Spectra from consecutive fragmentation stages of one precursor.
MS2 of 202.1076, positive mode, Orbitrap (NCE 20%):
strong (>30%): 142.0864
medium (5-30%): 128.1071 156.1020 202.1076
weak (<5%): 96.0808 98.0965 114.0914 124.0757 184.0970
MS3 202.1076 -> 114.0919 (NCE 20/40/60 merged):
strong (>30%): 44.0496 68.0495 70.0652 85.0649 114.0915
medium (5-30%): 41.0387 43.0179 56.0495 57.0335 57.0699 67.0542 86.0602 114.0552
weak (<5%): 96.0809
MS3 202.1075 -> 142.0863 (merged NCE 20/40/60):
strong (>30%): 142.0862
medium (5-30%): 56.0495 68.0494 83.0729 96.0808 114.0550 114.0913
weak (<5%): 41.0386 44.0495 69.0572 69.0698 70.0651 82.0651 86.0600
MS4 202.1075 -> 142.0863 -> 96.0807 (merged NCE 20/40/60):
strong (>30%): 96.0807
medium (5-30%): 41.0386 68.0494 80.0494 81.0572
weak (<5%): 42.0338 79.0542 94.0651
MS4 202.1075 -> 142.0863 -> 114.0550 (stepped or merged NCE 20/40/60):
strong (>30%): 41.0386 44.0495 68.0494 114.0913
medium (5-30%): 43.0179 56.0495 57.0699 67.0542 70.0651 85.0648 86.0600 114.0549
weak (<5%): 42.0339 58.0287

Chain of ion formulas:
C9H16NO4+ -(C3H4O3)-> C6H12NO+
C9H16NO4+ -(C2H4O2)-> C7H12NO2+ -(CH2O2)-> C6H10N+
C9H16NO4+ -(C2H4O2)-> C7H12NO2+ -(C2H4)-> C5H8NO2+
- Which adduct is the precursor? [M+H]+
- Candidate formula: C9H15NO4
- Resolved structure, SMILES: COC1CCCCN(CC(=O)O)C1=O
- Name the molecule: 2-(3-methoxy-2-oxoazepan-1-yl)acetic acid
